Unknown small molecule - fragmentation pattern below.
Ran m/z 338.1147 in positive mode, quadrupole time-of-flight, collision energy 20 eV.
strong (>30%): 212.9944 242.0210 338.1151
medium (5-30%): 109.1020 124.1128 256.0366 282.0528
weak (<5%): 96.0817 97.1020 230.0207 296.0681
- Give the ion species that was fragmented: [M+H]+
- Proposed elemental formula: C13H18F3N3O2S
- In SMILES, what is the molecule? O=S(=O)(c1cnn(CC(F)(F)F)c1)N1CCCC(C2CC2)C1
